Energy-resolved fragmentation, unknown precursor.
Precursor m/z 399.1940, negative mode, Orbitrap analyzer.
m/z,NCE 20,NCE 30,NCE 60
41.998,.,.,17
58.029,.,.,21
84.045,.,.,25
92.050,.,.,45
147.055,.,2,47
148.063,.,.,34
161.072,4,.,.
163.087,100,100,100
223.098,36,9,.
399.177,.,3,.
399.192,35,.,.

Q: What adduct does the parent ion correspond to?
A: [M-H]-
Q: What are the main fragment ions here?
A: 223.098 C13H11N4-, 92.050 C6H6N-, 84.045 C4H6NO-, 58.029 C2H4NO-, 41.998 CNO-
Q: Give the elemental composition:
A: C23H24N6O
Q: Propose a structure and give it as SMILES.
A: Cc1ccc(-c2nc3cnccn3c2NCCC(=O)NC(C)c2ccccn2)cc1
